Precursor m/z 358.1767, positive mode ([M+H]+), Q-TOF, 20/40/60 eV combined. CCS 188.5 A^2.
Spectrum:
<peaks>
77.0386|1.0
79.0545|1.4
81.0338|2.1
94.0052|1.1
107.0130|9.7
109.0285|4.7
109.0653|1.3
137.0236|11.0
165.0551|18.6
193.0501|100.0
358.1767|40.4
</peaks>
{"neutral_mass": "357.1689", "precursor_ion": "C19H24N3O4+", "formula": "C19H23N3O4", "rdbe": "10", "smiles": "COc1cc(C(=O)N2CCC(Cc3ncc[nH]3)CC2)cc2c1OCCO2"}
